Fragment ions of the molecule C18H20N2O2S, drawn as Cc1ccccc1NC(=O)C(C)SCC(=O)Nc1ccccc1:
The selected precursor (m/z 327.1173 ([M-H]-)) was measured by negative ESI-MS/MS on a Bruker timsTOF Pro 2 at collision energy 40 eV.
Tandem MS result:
mz                    relative abundance    Annotation
71.9681               7                     C2OS-
72.9760               8                     C2HOS-
92.0511               67                    C6H6N-
106.0666              26                    C7H8N-
131.0378              5
158.0614              100
165.0253              27                    C8H7NOS-
166.0330              14                    C8H8NOS-
177.0237              6
186.0562              17
192.0489              48                    C10H10NOS-
200.0712              8
